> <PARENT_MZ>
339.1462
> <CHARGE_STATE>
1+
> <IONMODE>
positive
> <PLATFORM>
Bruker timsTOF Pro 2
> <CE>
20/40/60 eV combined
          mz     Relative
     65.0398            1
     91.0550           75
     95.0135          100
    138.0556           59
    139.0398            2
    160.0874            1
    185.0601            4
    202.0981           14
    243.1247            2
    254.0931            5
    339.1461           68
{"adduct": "[M+H]+", "candidate_formulas": "C10H20ClFN8O2 (+2.2 ppm), C18H18N4O3 (+3.1 ppm), C12H20F2N4O5 (-3.7 ppm), C17H22O7 (+7.0 ppm), C16H28Cl2O3 (-7.8 ppm); 51 CHNOPSFCl formulas within 10 ppm", "formula": "C18H18N4O3", "precursor_ion": "C18H19N4O3+", "rdbe": "12", "groups": "amide, benzene ring, morpholine, furan", "smiles": "c1cccc(Cn2cnc(C3COCCN3C(=O)c3ccoc3)n2)c1"}
